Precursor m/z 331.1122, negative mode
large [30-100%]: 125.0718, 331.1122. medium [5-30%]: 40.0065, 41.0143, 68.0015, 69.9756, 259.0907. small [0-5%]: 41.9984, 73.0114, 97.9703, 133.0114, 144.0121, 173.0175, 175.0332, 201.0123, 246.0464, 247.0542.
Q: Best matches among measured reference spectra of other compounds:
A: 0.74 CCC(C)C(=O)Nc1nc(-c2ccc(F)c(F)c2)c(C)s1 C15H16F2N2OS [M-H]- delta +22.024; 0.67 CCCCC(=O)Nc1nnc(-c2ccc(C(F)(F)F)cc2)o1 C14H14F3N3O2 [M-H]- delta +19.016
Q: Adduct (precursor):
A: [M-H]-
Q: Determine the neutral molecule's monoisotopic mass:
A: 332.1195
Q: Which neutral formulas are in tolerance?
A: C17H20N2O3S (0.0 ppm), C12H23F2O6P (-1.7 ppm), C15H22FO5P (+1.8 ppm), C10H26ClN4O2PS (-2.4 ppm), C11H23Cl2FN4O2 (+3.8 ppm); 38 CHNOPSFCl formulas within 5 ppm
Q: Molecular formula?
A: C17H20N2O3S
Q: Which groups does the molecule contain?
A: ester, amide, benzene ring, thiazole
Q: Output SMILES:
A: CCCCC(=O)Nc1nc(-c2ccccc2)c(C(=O)OCC)s1
Q: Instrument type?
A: Orbitrap ID-X, MSn scans merged into one pseudo-MS2
Q: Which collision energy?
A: merged NCE 20/40/45/60
